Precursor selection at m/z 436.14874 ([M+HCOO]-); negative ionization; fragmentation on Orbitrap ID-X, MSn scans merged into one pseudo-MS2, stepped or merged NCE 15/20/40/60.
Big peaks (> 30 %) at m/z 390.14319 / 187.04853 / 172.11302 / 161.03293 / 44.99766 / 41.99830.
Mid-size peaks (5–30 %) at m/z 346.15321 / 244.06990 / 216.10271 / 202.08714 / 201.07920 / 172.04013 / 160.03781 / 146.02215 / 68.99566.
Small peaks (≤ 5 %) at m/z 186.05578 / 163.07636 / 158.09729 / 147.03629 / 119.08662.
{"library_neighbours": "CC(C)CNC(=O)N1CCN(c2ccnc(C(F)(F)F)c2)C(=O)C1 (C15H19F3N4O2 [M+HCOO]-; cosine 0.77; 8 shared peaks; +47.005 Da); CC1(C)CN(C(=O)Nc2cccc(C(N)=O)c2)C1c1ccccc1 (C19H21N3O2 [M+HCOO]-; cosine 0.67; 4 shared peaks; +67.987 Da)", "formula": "C20H20F3N3O2", "fragments": "390.14319 C20H19F3N3O2-, 187.04853 C8H6F3N2-, 161.03293 C6H4F3N2-", "smiles": "CCC(C(=O)N1CCN(c2ccnc(C(F)(F)F)c2)C(=O)C1)c1ccccc1"}
